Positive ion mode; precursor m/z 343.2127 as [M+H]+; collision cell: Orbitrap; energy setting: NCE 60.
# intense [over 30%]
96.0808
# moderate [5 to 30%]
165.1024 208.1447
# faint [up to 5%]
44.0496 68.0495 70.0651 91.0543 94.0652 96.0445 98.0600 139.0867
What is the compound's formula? C19H26N4O2. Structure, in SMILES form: CC(C)c1nnc(C2CCN(CC(=O)NCc3ccccc3)CC2)o1.
